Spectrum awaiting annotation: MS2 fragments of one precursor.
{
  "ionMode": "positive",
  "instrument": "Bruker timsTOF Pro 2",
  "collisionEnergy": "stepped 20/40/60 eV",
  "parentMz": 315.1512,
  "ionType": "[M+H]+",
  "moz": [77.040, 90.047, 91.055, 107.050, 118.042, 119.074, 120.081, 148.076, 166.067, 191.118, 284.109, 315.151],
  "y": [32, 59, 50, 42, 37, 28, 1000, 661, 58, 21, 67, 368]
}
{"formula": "C18H19FN2O2", "smiles": "CNC(=O)c1ccc(CN2CCOc3cccc(F)c3C2)cc1"}
